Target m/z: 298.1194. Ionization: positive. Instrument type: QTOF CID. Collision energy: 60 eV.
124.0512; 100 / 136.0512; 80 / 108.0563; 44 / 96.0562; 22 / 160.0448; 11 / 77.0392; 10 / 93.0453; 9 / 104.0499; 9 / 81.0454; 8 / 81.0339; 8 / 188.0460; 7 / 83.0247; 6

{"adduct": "[M+H]+", "neutral_mass": "297.1113", "formula": "C16H15N3O3", "groups": "amide, benzene ring, furan, pyrazole", "smiles": "Cn1ccc(NC(=O)c2occc2COc2ccccc2)n1"}
